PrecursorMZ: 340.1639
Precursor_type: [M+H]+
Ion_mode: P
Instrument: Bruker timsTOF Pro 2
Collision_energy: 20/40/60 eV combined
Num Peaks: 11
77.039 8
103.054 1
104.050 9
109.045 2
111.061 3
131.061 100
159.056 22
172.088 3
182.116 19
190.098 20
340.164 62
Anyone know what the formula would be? C17H20F3N3O
Please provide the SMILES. CN(C(=O)Cc1n[nH]c2ccccc12)C1CCC(C(F)(F)F)CC1
